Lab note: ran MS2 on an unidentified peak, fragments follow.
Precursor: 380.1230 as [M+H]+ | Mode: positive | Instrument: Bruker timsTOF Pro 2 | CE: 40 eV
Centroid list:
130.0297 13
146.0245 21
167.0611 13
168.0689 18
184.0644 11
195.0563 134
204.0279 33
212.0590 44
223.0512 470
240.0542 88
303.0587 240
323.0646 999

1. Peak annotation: 323.0646 C15H10F3N2O3+, 303.0587 C15H9F2N2O3+, 204.0279 C8H5F3NO2+
2. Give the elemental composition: C18H16F3N3O3
3. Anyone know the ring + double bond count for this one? 11
4. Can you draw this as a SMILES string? O=C(Nc1ccccc1C(=O)NC1CC1)c1ccnc(OCC(F)(F)F)c1
